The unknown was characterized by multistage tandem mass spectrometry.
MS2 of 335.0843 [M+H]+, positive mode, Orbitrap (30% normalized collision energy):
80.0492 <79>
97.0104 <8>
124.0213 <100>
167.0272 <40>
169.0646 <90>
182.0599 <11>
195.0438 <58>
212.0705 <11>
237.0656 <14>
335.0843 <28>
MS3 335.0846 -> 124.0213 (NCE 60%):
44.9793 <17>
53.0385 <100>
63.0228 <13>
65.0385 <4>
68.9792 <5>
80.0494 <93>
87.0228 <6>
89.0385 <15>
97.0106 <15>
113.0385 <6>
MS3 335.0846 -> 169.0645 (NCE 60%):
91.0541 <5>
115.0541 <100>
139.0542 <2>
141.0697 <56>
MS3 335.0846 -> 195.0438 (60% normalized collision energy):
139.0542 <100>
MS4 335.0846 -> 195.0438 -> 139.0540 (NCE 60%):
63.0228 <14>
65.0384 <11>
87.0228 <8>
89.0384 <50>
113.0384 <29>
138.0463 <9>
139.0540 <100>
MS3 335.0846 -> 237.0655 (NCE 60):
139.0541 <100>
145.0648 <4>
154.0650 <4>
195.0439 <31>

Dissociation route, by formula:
C19H15N2O2S+ -(C13H9NO2)-> C6H6NS+
C19H15N2O2S+ -(C7H6N2OS)-> C12H9O+
C19H15N2O2S+ -(C6H8N2S)-> C13H7O2+ -(C2O2)-> C11H7+
C19H15N2O2S+ -(C5H6S)-> C14H9N2O2+
Q: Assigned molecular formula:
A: C19H14N2O2S
Q: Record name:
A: N'-[(3-methyl-2-thienyl)methylene]naphtho[2,1-b]furan-2-carbohydrazide
Q: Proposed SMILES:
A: Cc1ccsc1C=NNC(=O)c1cc2c(ccc3ccccc32)o1
